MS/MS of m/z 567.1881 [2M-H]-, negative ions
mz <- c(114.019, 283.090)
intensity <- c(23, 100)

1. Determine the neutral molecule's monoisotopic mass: 284.0972
2. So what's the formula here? C13H14F2N2O3
3. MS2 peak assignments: 283.090 C13H13F2N2O3-; 114.019 C4H4NO3-
4. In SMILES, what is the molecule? O=C(O)CCNC(=O)N1CCc2c(F)cc(F)cc2C1
5. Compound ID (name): 3-[(5,7-difluoro-1,2,3,4-tetrahydroisoquinoline-2-carbonyl)amino]propanoic acid
6. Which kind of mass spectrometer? Bruker timsTOF Pro 2
7. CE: stepped 20/40/60 eV
8. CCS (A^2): 235.8
